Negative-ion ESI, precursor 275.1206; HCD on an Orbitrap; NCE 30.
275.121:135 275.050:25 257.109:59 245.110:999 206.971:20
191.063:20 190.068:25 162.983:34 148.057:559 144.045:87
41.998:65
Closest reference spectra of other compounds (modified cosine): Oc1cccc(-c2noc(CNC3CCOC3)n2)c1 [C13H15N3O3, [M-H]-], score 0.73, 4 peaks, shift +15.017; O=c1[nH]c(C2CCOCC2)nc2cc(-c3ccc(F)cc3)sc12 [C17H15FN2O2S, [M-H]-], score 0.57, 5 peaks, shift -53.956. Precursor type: [M-H]-. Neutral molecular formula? C15H17FN2O2. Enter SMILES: Cc1cc(F)cc2[nH]c(C(=O)NC3(CCO)CC3)cc12.
